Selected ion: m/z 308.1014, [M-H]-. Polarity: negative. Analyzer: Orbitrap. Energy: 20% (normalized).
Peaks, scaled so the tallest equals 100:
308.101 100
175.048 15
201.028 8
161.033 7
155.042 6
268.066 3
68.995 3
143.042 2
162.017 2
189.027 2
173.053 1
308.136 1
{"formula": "C15H14F3N3O", "smiles": "O=C(CNc1ccc(C(F)(F)F)cn1)NCc1ccccc1"}
